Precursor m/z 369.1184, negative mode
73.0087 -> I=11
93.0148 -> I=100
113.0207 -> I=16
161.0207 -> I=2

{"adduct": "[M-H]-", "candidate_formulas": "C8H19ClF4N8O2 (+0.3 ppm), C16H17F3N4O3 (+1.1 ppm), C11H15FN10O4 (-1.4 ppm), C10H19F5N4O5 (-5.1 ppm), C12H23ClF4N2O4 (-6.9 ppm); 113 CHNOPSFCl formulas within 10 ppm", "formula": "C16H17F3N4O3", "groups": "amide; methoxy; benzene ring; aryl fluoride", "name": "5-(difluoromethoxy)-2-fluoro-N-[2-(methoxymethyl)-5H,6H,7H,8H-[1,2,4]triazolo[1,5-a]pyridin-6-yl]benzamide", "smiles": "COCc1nc2n(n1)CC(NC(=O)c1cc(OC(F)F)ccc1F)CC2", "instrument": "Bruker timsTOF Pro 2", "collision_energy": "60 eV", "ccs": "188.9"}
